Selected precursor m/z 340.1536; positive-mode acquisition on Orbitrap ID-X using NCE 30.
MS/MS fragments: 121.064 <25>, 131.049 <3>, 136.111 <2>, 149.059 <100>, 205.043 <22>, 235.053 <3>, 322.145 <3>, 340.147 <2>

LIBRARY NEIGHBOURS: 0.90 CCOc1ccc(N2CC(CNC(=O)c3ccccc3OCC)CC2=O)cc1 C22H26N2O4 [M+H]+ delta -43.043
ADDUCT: [M+H]+
FORMULA: C20H21NO4
SMILES: c1cccc(C(=O)NCC(C)(O)c2cc3ccccc3o2)c1OCC
